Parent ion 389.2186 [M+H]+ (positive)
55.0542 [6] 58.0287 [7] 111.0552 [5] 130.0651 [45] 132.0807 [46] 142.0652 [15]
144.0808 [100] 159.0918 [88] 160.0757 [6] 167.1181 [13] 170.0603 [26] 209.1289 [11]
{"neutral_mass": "388.2111", "formula": "C20H28N4O4", "diagnostic_ions": "159.0918 = tryptophan immonium, 130.0651 = indolylmethyl (quinolinium)", "rdbe": "9", "smiles": "CNC(=O)C(Cc1c[nH]c2ccccc12)NC(=O)C(CC(=O)NO)CC(C)C", "name": "Ilomastat", "instrument": "Orbitrap ID-X", "collision_energy": "NCE 60%"}
